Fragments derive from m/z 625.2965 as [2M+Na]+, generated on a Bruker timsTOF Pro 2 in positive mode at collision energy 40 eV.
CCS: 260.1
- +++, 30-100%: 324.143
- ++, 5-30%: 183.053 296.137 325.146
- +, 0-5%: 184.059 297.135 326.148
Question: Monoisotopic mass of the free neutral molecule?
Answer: 301.1539
Question: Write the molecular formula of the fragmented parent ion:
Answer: C30H38N10NaO4+
Question: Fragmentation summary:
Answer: 324.143 C15H19N5NaO2+
Question: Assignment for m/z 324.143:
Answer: C15H19N5NaO2+
Question: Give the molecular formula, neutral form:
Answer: C15H19N5O2
Question: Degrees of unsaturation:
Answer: 9
Question: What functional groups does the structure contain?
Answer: amide; pyridine
Question: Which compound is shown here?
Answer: 5-methyl-4-{1-[(pyridin-2-yl)methyl]-1H-1,2,3-triazole-4-carbonyl}-1,4-oxazepane
Question: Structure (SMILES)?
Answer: CC1CCOCCN1C(=O)c1cn(Cc2ccccn2)nn1
